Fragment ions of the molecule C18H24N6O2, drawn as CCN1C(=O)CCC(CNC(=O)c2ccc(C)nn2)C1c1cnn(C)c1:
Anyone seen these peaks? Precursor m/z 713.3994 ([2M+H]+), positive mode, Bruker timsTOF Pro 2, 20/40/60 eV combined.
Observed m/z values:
133.0765:16 "C8H9N2+"
135.0927:3 "C8H11N2+"
149.1084:3 "C9H13N2+"
150.0664:5 "C7H8N3O+"
175.0850:4
208.1450:8 "C11H18N3O+"
219.0553:2
220.1446:100 "C12H18N3O+"
357.2036:52 "C18H25N6O2+"
